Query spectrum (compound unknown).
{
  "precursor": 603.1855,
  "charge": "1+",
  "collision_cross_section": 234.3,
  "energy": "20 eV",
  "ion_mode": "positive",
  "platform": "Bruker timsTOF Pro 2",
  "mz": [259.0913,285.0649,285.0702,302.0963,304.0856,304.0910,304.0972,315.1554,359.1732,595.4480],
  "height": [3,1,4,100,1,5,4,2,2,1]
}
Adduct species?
[2M+H]+
Elemental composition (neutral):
C15H15N3O2S
Groups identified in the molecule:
amide, benzene ring
Top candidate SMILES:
Cc1nscc1C(=O)N1CCCc2cc(C(N)=O)ccc21
Name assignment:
1-(3-methyl-1,2-thiazole-4-carbonyl)-1,2,3,4-tetrahydroquinoline-6-carboxamide
